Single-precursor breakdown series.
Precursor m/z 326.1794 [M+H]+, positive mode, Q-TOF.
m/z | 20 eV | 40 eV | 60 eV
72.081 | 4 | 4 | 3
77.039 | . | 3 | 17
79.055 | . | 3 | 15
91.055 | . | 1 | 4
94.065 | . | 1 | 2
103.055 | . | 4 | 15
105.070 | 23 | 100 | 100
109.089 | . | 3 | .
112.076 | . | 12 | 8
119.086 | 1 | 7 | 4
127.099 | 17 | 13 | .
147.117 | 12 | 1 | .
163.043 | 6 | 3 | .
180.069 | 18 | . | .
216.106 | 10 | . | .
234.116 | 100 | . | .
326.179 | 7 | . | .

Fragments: 234.116 C10H20NO3S+; 216.106 C10H18NO2S+; 180.069 C6H14NO3S+; 147.117 C11H15+; 127.099 C7H13NO+; 79.055 C6H7+; 77.039 C6H5+
Formula: C17H27NO3S
Smiles: CCCS(=O)(=O)C(C)C(=O)NCC(C)(C)c1ccccc1C
